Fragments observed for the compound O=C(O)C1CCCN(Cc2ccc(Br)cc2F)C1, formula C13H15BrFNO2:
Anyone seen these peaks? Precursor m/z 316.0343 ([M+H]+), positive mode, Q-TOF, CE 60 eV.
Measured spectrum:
major, >30%	107.030 [C7H4F+], 108.038 [C7H5F+], 186.956 [C7H5BrF+]
CCS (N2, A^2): 162.8
